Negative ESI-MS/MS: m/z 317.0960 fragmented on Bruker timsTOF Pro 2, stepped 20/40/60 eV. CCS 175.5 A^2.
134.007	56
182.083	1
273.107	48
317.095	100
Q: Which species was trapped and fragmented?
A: [M-H]-
Q: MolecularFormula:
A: C16H18N2O3S
Q: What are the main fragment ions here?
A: 273.107 C15H17N2OS-, 134.007 C7H4NS-
Q: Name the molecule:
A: 3-(1-{thieno[3,2-b]pyridine-6-carbonyl}piperidin-2-yl)propanoic acid
Q: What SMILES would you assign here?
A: O=C(O)CCC1CCCCN1C(=O)c1cnc2ccsc2c1
